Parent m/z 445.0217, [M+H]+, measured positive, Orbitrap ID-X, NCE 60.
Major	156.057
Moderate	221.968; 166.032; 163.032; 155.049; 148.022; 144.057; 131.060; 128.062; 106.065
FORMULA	C20H17BrN2O3S
SMILES	O=C(COc1ccc2ccccc2c1Br)NC(=S)Nc1cccc(CO)c1
